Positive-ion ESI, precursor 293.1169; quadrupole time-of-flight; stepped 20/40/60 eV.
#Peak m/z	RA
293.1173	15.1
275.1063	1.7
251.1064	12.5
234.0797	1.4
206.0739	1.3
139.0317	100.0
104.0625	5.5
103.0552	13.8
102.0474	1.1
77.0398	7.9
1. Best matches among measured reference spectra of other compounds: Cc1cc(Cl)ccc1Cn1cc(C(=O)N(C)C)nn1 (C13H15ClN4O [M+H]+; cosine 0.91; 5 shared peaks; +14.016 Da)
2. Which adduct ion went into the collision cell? [M+H]+
3. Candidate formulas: C14H17ClN4O (+1.8 ppm), C12H21FN2OS2 (+5.8 ppm), C15H12N6O (+8.1 ppm), C13H18F2O5 (-8.9 ppm), C11H21ClN4OS (-9.7 ppm); 41 CHNOPSFCl formulas within 10 ppm
4. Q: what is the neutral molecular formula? C14H17ClN4O
5. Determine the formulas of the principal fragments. 251.1064 C12H16ClN4+, 139.0317 C8H8Cl+, 103.0552 C8H7+
6. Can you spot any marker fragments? 77.0398 = phenyl
7. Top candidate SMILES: CC(=O)NCCc1cn(Cc2ccc(Cl)c(C)c2)nn1
8. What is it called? N-(2-{1-[(4-chloro-3-methylphenyl)methyl]-1H-1,2,3-triazol-4-yl}ethyl)acetamide
